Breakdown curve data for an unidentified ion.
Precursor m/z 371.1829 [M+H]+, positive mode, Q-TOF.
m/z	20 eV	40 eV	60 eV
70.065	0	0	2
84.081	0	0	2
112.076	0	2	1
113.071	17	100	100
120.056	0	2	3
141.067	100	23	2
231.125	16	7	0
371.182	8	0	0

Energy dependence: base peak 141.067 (C6H9N2O2+) at low CE -> 113.071 (C5H9N2O+) at high CE.
FRAGMENTS: 231.125 C12H15N4O+; 141.067 C6H9N2O2+; 113.071 C5H9N2O+
FORMULA: C18H22N6O3
SMILES: O=C(CN1CCCNC1=O)N1CCC(c2nc(-c3ccccn3)no2)CC1
